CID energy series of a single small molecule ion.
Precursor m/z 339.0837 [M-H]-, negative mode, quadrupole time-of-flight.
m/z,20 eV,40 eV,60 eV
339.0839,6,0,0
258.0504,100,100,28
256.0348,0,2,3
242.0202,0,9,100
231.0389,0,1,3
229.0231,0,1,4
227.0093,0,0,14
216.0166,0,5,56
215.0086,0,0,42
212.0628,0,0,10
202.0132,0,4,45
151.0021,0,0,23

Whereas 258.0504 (C13H9FN3S-) is the most intense fragment under gentle conditions, 242.0202 (C12H5FN3S-) prevails under harsh ones.
formula	C16H13FN6S
smiles	CN(Cc1nnc[nH]1)c1ncnc2scc(-c3ccc(F)cc3)c12
